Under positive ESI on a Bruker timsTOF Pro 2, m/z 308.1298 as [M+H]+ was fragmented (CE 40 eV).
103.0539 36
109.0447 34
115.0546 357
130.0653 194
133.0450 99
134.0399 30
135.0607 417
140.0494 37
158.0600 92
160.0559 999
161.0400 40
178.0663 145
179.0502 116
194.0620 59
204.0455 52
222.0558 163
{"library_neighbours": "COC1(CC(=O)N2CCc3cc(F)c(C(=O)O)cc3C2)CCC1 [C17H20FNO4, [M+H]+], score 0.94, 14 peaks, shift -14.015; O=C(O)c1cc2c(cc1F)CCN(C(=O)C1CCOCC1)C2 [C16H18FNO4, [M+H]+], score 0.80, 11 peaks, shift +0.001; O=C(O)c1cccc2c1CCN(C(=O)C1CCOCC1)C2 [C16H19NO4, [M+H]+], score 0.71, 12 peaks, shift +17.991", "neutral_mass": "307.1220", "formula": "C16H18FNO4", "precursor_ion": "C16H19FNO4+", "fragments": "222.0558 C11H9FNO3+; 179.0502 C10H8FO2+; 178.0663 C10H9FNO+; 160.0559 C10H7FN+; 135.0607 C9H8F+; 133.0450 C9H6F+; 130.0653 C9H8N+; 115.0546 C9H7+", "rdbe": "8", "smiles": "C1c2cc(C(=O)O)c(F)cc2CCN1C(=O)CC1(O)CCC1"}
